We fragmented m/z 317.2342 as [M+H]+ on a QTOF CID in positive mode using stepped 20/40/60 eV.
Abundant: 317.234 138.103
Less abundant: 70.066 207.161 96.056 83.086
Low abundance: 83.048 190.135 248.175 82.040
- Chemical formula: C18H28N4O
- Which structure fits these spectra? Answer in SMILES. C1CCCC(C(=O)N2CCCC2c2nnc3n2CCCCC3)C1
